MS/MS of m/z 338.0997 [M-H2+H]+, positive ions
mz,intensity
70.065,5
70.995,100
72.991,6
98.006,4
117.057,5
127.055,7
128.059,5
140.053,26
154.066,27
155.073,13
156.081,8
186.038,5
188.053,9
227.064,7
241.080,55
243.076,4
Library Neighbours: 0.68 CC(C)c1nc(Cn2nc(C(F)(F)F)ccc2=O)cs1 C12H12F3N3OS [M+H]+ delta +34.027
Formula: C15H21N3O2S2
Fragments: 241.080 C14H13N2S+, 227.064 C13H11N2S+, 70.995 C3H3S+
Smiles: CCc1ccc(-c2nnc(SCC(C)CS(C)(=O)=O)[nH]2)cc1
Instrument: Bruker timsTOF Pro 2
Collision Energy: 60 eV
Ccs: 173.0
